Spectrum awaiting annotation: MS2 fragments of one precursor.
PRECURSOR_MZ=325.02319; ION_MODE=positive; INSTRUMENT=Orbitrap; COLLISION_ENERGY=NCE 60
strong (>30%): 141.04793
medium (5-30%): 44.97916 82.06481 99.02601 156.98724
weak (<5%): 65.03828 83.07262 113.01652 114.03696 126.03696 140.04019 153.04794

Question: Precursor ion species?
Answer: [M+H]+
Question: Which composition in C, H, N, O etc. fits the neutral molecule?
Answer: C14H13ClN2OS2
Question: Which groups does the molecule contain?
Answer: amide, thioether, benzene ring, thiazole, aryl chloride
Question: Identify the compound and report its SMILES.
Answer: O=C(CSc1ccc(Cl)cc1)Nc1nc2c(s1)CCC2
